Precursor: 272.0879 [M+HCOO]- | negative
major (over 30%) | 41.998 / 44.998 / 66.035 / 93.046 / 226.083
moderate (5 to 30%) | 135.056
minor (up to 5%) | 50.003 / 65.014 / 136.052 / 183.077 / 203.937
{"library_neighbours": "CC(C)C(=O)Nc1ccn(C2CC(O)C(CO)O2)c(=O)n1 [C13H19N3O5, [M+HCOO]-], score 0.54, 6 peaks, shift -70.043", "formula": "C9H13N3O4", "fragments": "226.083 C9H12N3O4-; 93.046 C5H5N2-; 41.998 CNO-", "diagnostic_ions": "41.998 = cyanate", "class": "Pyrimidine nucleosides / Pyrimidine 2-deoxyribonucleosides", "smiles": "Nc1ccn(C2CC(O)C(CO)O2)c(=O)n1", "instrument": "Orbitrap ID-X, MSn scans merged into one pseudo-MS2", "collision_energy": "merged NCE 15/20/40/60"}
